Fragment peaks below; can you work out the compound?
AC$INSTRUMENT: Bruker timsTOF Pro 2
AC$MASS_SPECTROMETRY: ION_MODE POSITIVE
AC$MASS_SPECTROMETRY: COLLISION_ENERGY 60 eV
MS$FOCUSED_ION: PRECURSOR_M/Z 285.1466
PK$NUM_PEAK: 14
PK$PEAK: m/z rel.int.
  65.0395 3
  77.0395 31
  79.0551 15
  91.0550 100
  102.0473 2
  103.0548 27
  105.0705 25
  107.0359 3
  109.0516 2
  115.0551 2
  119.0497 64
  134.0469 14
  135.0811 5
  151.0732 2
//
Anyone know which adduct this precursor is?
[M+H]+
Neutral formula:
C14H16N6O
Please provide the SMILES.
COCc1ccc(CNc2nc(N)nc3nc[nH]c23)cc1
